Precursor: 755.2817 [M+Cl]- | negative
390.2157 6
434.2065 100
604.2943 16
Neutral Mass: 720.3128
Formula: C37H48N6O5S2
Name: ritonavir
Smiles: CC(C)c1nc(CN(C)C(=O)NC(C(=O)NC(Cc2ccccc2)CC(O)C(Cc2ccccc2)NC(=O)OCc2cncs2)C(C)C)cs1
Instrument: Orbitrap ID-X
Collision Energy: 20% (normalized)
